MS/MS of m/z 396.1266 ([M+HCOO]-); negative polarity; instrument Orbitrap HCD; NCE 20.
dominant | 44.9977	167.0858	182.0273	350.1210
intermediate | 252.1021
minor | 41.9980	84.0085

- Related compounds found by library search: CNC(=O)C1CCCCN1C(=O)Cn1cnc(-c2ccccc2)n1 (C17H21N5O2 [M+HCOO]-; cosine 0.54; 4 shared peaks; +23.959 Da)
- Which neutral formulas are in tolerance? C16H21F4NOS (+1.1 ppm), C11H19F2N7O2S (-1.4 ppm), C21H21NO2S (-2.6 ppm), C15H26ClNO4S (+3.7 ppm), C14H26NO5PS (+4.2 ppm); 33 CHNOPSFCl formulas within 5 ppm
- What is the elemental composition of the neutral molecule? C21H21NO2S
- What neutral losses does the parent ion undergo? CH2O2 (formic acid from the adduct) to 350.1210
- Key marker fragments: 41.9980 = cyanate
- Structural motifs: amide; alcohol; benzene ring; thiophene
- Proposed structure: Cc1ccsc1C(O)CNC(=O)C(c1ccccc1)c1ccccc1
